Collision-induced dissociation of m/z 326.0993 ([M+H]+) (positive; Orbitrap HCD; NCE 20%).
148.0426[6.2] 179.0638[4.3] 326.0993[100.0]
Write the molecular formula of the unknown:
C14H19N3O2S2
2D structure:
Cc1nn(CCNS(=O)(=O)C2CC2)c(C)c1-c1cccs1
